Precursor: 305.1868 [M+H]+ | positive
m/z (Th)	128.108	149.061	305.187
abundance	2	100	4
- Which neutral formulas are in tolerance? C17H24N2O3 (+2.7 ppm), C17H24F4 (-6.2 ppm), C14H28N2O3S (-8.4 ppm), C12H22F2N6O (-9.2 ppm); 16 CHNOPSFCl formulas within 10 ppm
- what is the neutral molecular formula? C17H24N2O3
- Degrees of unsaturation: 7
- Connectivity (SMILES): c1cc2c(cc1CNCC1CN(C3CC3)CCO1)OCCO2
- Molecule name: [(4-cyclopropylmorpholin-2-yl)methyl][(2,3-dihydro-1,4-benzodioxin-6-yl)methyl]amine
- Instrument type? Bruker timsTOF Pro 2
- CE: 20 eV
- Collision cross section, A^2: 175.0
